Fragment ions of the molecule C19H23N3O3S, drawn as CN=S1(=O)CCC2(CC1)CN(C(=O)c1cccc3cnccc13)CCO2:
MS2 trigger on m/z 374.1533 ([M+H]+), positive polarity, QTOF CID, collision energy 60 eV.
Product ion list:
77.0387, 3 C6H5+
101.0390, 9
128.0502, 100 C9H6N+
130.0644, 3 C9H8N+
143.0733, 6
156.0450, 73 C10H6NO+
158.0599, 2 C10H8NO+
185.1084, 4 C12H13N2+
199.0871, 3 C12H11N2O+
CCS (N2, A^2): 191.8
